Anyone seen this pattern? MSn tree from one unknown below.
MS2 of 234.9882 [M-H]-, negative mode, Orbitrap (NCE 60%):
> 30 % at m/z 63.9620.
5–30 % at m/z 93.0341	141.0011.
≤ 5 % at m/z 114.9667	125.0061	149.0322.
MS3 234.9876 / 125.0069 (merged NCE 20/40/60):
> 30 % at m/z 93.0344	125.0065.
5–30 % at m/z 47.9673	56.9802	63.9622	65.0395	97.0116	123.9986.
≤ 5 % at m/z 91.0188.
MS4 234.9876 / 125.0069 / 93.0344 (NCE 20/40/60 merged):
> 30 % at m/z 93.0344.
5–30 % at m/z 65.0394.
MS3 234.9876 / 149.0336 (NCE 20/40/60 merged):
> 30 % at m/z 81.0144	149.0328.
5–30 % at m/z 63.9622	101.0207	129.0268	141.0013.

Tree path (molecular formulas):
C8H5F2O4S-, minus C2F2O3 gives C6H5OS-, minus S gives C6H5O-
formula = C8H6F2O4S
smiles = O=C(O)c1ccccc1S(=O)(=O)C(F)F
